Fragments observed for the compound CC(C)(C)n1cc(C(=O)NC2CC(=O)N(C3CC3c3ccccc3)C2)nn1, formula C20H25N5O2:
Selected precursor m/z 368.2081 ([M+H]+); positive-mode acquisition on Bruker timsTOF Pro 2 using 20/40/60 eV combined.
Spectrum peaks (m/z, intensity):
200.107 100 = C13H14NO+
117.070 74 = C9H9+
312.146 50 = C16H18N5O2+
172.113 42 = C12H14N+
91.055 41 = C7H7+
115.055 23 = C9H7+
368.209 19 = C20H26N5O2+
96.045 17 = C5H6NO+
208.084 17 = C8H10N5O2+
84.045 15 = C4H6NO+
196.083 14 = C7H10N5O2+
264.146 9 = C12H18N5O2+
105.070 8 = C8H9+
129.070 6 = C10H9+
144.081 5 = C10H10N+
113.046 5 = C3H5N4O+
156.082 4 = C11H10N+
130.066 4 = C9H8N+
284.141 4
131.086 3 = C10H11+
CCS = 199.5
